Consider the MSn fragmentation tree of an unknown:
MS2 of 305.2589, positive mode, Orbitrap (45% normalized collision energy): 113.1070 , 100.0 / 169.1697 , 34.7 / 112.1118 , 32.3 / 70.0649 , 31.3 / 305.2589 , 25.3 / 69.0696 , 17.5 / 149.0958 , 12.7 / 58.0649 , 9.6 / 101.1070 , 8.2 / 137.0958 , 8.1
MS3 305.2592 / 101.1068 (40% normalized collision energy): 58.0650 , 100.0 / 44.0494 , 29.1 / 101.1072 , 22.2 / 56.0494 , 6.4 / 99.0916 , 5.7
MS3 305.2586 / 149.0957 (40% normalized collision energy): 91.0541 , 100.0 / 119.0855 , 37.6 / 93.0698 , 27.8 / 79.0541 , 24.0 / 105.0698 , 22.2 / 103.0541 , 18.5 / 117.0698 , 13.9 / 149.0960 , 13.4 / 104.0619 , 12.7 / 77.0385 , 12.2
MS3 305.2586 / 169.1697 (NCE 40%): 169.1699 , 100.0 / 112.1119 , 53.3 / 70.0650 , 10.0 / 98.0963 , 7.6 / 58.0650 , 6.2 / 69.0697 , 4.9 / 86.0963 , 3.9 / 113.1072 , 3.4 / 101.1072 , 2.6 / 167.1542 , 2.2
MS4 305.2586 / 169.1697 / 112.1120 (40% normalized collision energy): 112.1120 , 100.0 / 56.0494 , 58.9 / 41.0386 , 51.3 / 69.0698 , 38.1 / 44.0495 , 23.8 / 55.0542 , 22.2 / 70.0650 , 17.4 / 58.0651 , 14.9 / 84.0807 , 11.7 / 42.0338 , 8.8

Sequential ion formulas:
C19H33N2O+, minus C14H20O gives C5H13N2+
C19H33N2O+, minus C9H20N2 gives C10H13O+
C19H33N2O+, minus C9H12O gives C10H21N2+, minus C3H7N gives C7H14N+
{"adduct": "[M+H]+", "formula": "C19H32N2O", "smiles": "C(CCCCOc1c(C)ccc(C)c1C)N1CCN(C)CC1", "name": "5-(4-methyl-1-piperazinyl)pentyl 2,3,6-trimethylphenyl ether"}
